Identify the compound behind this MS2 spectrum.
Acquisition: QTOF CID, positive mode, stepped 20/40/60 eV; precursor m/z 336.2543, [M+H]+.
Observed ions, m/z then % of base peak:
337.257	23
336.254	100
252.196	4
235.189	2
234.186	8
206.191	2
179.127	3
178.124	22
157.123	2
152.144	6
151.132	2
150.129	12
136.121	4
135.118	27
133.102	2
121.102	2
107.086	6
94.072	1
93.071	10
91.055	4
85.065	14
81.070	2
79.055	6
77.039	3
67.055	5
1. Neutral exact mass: 335.2460
2. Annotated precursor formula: C20H34NO3+
3. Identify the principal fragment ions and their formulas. 178.124 C11H16NO+; 150.129 C10H16N+; 135.118 C10H15+; 93.071 C7H9+; 85.065 C5H9O+
4. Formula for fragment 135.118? C10H15+
5. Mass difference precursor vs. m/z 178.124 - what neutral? C9H18O2
6. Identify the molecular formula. C20H33NO3
7. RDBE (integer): 5
8. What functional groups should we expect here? amide
9. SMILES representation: CC(C)C(OCC1CCCO1)C(=O)N1CC2CC3CC(C2)CC1C3
